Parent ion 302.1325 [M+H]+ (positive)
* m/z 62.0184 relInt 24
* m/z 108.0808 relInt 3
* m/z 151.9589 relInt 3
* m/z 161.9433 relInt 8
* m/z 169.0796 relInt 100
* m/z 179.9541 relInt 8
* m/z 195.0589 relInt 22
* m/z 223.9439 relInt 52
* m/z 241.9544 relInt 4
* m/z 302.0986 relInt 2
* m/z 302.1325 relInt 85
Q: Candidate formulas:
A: C8H21ClFN7S (+0.2 ppm), C11H22F2NO4P (-0.8 ppm), C16H19N3OS (+1.1 ppm), C14H21FNO3P (+3.0 ppm), C13H17F2N3O3 (+4.7 ppm); 15 CHNOPSFCl formulas within 5 ppm
Q: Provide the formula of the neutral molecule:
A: C16H19N3OS
Q: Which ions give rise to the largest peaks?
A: 195.0589 C9H11N2OS+; 169.0796 C8H13N2S+; 108.0808 C7H10N+
Q: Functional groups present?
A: urea; benzene ring; thiazole
Q: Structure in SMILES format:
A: Cc1ccc(NC(=O)Nc2nc3c(s2)CC(C)CC3)cc1
Q: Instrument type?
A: Orbitrap ID-X
Q: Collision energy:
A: 20% (normalized)
